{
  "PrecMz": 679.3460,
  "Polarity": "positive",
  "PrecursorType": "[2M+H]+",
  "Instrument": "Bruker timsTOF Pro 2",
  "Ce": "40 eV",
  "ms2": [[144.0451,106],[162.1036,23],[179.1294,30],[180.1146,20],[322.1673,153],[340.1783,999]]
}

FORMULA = C18H21N5O2
SMILES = Cn1cnnc1C1CC(O)C(CNC(=O)c2cccc3[nH]ccc23)C1
